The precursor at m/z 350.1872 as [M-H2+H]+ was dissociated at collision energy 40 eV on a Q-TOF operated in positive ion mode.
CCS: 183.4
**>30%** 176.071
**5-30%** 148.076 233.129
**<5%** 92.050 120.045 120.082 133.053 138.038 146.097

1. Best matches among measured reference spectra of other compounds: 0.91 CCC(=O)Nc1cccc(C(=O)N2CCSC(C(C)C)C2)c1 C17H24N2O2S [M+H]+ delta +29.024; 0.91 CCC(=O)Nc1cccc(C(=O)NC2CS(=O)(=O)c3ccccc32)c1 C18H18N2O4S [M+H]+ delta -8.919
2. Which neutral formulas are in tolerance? C15H31Cl2N5 (-0.2 ppm), C21H25N3O2 (+2.6 ppm), C13H30ClN7S (-4.6 ppm), C14H30N3O5P (+9.3 ppm); 31 CHNOPSFCl formulas within 10 ppm
3. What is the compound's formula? C21H25N3O2
4. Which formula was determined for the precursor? C21H24N3O2+
5. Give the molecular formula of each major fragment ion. 233.129 C13H17N2O2+, 176.071 C10H10NO2+, 148.076 C9H10NO+
6. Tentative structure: CCC(=O)Nc1cccc(C(=O)NCC(C)N2CCc3ccccc32)c1
7. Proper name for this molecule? N-[2-(2,3-dihydro-1H-indol-1-yl)propyl]-3-propanamidobenzamide
